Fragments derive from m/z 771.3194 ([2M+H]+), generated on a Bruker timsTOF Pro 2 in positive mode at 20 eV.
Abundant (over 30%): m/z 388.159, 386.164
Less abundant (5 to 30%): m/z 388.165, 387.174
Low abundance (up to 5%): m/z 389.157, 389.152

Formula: C21H24ClN3O2
Rdbe: 11
Smiles: Cc1ccc(Cl)cc1C(=O)N1CCN(C(=O)N(C)Cc2ccccc2)CC1
